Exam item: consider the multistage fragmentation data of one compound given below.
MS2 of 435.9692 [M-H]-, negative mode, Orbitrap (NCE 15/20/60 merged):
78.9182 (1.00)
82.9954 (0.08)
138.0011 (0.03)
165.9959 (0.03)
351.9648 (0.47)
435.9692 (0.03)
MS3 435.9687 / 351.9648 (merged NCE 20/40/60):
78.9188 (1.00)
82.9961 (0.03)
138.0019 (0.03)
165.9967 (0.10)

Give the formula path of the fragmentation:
C18H15BrNO3S2-, minus C4H4S gives C14H11BrNO3S-
Deduce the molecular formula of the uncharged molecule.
C18H16BrNO3S2
Annotated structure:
COc1ccc(Br)c(C(=O)NCC(O)(c2ccsc2)c2cccs2)c1
